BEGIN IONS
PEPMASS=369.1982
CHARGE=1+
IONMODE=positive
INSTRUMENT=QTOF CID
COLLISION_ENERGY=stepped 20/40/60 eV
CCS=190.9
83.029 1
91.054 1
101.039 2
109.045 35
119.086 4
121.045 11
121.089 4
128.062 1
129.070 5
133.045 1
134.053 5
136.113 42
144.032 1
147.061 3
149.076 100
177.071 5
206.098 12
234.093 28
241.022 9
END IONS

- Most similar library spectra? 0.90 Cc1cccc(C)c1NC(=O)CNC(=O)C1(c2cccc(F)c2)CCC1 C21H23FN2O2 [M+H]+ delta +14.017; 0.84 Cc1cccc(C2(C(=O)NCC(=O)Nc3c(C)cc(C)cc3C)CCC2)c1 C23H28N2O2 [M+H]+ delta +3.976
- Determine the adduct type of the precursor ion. [M+H]+
- Deduce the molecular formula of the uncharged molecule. C22H25FN2O2
- Determine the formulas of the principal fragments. 149.076 C10H10F+, 136.113 C9H14N+, 109.045 C7H6F+
- Which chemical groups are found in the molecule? amide, benzene ring, aryl fluoride
- Structure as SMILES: Cc1cc(C)c(NC(=O)CNC(=O)C2(c3cccc(F)c3)CCC2)c(C)c1
